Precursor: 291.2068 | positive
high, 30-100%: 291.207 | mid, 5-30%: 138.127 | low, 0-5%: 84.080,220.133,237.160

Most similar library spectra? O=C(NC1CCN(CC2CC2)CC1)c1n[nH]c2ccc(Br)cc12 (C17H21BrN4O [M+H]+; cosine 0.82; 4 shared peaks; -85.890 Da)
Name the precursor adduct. [M+H]+
Anyone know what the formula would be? C17H26N2O2
Which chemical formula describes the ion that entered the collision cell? C17H27N2O2+
Telltale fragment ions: 84.080 = tetrahydropyridinium (piperidine type)
Structural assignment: CC(C)c1ccoc1C(=O)NC1CCN(CC2CC2)CC1
Instrument: Orbitrap ID-X
Which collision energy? NCE 20%
